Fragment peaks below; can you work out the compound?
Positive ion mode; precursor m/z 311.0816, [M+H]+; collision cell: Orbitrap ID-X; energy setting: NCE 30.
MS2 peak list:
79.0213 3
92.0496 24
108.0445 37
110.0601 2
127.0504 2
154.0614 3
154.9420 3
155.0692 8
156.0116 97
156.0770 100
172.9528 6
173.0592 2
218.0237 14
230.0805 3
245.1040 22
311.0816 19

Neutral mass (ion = [M+H]+): 311.0816 - 1.0073 = 310.0743 Da.
33 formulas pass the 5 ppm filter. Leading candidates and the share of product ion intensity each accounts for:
C11H12FN6O2P 0.0 ppm, 60%
C9H15FN4O5S -1.3 ppm, 89%
C10H8F2N8O2 +1.6 ppm, 60%
C12H14N4O4S +2.4 ppm, 97%
Fragment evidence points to C12H14N4O4S; deviation +2.4 ppm, 8 rings plus double bonds.
Annotated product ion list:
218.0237 C6H8N3O4S+, loss of C6H7N
156.0770 C6H10N3O2+, loss of C6H5NO2S
156.0116 C6H6NO2S+, loss of C6H9N3O2
92.0496 C6H6N+, loss of C6H9N3O4S
Compound: sulfadimethoxine. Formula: C12H14N4O4S. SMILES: COc1cc(NS(=O)(=O)c2ccc(N)cc2)nc(OC)n1.
Which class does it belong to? Benzenesulfonamides
